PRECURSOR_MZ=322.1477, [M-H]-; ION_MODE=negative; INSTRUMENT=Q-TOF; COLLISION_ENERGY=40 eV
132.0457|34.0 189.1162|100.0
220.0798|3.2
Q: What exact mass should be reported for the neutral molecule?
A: 323.1555
Q: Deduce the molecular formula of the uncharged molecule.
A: C17H25NO3S
Q: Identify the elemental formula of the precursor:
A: C17H24NO3S-
Q: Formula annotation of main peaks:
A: 220.0798 C12H14NOS-, 189.1162 C12H15NO-, 132.0457 C8H6NO-
Q: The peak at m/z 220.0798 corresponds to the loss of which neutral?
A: C5H10O2
Q: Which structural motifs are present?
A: amide, benzene ring
Q: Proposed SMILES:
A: CC(C)(C)C(=O)Nc1cccc(CS(=O)C2CCOCC2)c1
